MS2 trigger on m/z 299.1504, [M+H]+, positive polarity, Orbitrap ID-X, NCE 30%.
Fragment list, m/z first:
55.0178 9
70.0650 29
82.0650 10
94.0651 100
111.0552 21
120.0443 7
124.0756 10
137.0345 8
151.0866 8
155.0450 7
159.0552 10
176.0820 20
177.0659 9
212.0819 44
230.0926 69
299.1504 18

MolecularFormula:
C16H18N4O2
Resolved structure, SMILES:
O=C(Cc1noc(C2CC23CCNC3)n1)Nc1ccccc1
